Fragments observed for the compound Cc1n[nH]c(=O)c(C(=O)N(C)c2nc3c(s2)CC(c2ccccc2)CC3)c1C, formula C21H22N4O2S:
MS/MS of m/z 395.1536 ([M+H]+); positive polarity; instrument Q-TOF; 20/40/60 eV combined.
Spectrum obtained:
- x=395.154 y=1.00
- x=245.112 y=0.96
- x=151.051 y=0.08
- x=141.049 y=0.28
- x=126.025 y=0.02
CCS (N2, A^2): 195.7
